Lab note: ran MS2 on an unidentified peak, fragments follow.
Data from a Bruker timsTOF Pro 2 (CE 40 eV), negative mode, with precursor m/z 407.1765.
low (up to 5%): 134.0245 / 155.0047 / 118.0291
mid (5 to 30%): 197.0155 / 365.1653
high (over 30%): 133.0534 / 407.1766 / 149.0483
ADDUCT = [M-H]-
FORMULA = C19H28N4O4S
SMILES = CC(=O)Nc1ccc(S(=O)(=O)N2CCN(C(=O)N3CCCCCC3)CC2)cc1
